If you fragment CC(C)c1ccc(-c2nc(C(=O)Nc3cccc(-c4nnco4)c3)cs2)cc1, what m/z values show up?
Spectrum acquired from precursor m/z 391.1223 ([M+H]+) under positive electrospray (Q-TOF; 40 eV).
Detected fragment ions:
mz=158.0971 | rel_int=2; mz=160.0221 | rel_int=11 | assignment=C9H6NS+; mz=202.0692 | rel_int=32 | assignment=C12H12NS+; mz=230.0641 | rel_int=100 | assignment=C13H12NOS+; mz=248.0750 | rel_int=6
mz=373.1126 | rel_int=3 | assignment=C21H17N4OS+
Ion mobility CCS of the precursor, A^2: 202.5
